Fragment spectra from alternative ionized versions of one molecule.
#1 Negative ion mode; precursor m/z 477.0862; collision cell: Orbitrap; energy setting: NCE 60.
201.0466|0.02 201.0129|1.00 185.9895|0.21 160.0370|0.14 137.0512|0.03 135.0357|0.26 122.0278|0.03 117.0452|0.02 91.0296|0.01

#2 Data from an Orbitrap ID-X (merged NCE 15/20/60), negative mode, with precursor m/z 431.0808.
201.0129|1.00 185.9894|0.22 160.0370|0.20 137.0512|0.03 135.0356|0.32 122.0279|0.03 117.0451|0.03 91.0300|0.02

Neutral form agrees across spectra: 432.0880 from 477.0862 as [M+HCOO]-, 432.0881 from 431.0808 as [M-H]-.
Which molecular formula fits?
C17H16F4N4O3S
Tentative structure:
CN1c2ccc(F)cc2N(CCNC(=O)Nc2ccccc2C(F)(F)F)S1(=O)=O
